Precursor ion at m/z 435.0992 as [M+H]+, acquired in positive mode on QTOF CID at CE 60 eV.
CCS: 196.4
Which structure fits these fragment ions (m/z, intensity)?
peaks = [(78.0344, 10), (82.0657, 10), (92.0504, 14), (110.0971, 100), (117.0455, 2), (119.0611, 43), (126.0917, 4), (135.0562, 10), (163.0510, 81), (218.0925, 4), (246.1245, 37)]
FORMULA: C20H20Cl2N4O3
SMILES: c1cc(NC(=O)C2CCCCN2CCn2c(=O)oc3cccnc32)cc(Cl)c1Cl
NAME: N-(3,4-dichlorophenyl)-1-(2-{2-oxo-2H,3H-[1,3]oxazolo[4,5-b]pyridin-3-yl}ethyl)piperidine-2-carboxamide
